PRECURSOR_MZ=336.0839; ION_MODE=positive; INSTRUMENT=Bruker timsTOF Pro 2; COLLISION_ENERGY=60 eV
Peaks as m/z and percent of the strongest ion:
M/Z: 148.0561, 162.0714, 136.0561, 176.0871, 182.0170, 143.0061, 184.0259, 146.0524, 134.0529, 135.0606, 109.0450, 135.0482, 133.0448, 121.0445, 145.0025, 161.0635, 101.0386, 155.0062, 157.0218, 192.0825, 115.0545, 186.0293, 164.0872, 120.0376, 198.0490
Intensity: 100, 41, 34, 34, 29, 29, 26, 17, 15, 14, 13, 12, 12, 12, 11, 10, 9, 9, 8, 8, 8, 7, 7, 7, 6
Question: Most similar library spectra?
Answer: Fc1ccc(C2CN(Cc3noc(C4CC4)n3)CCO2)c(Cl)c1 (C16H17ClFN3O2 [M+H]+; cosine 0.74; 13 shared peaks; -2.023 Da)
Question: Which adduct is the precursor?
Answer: [M+H]+
Question: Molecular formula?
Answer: C14H19ClFNO3S
Question: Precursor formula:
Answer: C14H20ClFNO3S+
Question: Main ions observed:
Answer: 162.0714 C10H9FN+; 148.0561 C9H7FN+; 136.0561 C8H7FN+
Question: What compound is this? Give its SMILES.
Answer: CCS(=O)(=O)CCN1CCOC(c2ccc(F)cc2Cl)C1
